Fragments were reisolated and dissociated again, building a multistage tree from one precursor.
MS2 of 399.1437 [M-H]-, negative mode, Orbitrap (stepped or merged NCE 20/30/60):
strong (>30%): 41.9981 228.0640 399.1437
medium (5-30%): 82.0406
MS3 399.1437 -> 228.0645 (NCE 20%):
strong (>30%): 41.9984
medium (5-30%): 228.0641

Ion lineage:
C21H18F3N4O- -(C10H9N3)-> C11H9F3NO-
Q: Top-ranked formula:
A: C21H19F3N4O
Q: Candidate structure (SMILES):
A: Cc1nc(C(NC(=O)C2CC2c2ccc(C(F)(F)F)cc2)c2ccccc2)n[nH]1
